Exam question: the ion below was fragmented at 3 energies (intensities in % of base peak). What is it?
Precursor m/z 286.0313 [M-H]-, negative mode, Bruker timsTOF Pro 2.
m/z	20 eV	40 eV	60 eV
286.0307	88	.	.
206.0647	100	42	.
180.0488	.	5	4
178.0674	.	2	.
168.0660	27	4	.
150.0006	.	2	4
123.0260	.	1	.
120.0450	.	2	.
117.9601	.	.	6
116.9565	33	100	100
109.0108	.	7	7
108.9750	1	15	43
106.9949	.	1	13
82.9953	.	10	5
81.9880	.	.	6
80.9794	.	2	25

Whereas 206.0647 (C11H12NOS-) is the most intense fragment under gentle conditions, 116.9565 (C4H2ClS-) prevails under harsh ones.
What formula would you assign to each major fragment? 206.0647 C11H12NOS-; 168.0660 C8H10NO3-; 116.9565 C4H2ClS-; 108.9750 C5HOS-; 82.9953 C4H3S-; 80.9794 C4HS-
Deduce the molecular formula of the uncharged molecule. C12H14ClNO3S
Give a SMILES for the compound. CC1CCC(C(=O)O)N(C(=O)c2sccc2Cl)C1
